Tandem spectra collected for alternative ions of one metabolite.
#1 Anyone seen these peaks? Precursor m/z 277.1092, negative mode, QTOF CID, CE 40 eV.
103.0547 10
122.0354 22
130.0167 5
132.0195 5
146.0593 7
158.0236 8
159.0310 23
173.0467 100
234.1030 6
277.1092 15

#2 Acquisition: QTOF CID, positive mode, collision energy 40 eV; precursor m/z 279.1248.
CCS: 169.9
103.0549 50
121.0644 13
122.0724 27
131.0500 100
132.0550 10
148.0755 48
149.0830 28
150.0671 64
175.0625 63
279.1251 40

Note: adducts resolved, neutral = 278.1165 from 277.1092 as [M-H]-; 278.1175 from 279.1248 as [M+H]+.
{"formula": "C16H14N4O", "fragments": "from the [M-H]- precursor, 173.0467 C8H5N4O-, 159.0310 C7H3N4O-, 158.0236 C7H2N4O-, 146.0593 C9H8NO-, 103.0547 C8H7-", "smiles": "C=Cc1ccc(C(=O)Nc2ccc3nc(C)nn3c2)cc1"}
